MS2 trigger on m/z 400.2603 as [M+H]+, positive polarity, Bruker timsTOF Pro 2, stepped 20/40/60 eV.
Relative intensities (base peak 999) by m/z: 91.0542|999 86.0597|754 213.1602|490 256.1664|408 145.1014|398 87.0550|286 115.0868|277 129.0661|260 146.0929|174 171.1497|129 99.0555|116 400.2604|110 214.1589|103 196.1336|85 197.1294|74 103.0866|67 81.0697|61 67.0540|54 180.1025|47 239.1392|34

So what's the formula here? C23H33N3O3. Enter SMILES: CC(=O)N1CCN(C(=O)NC(c2ccccc2)C2CCC2)CCC12CCOCC2. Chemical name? 7-acetyl-N-[cyclobutyl(phenyl)methyl]-3-oxa-7,10-diazaspiro[5.6]dodecane-10-carboxamide.
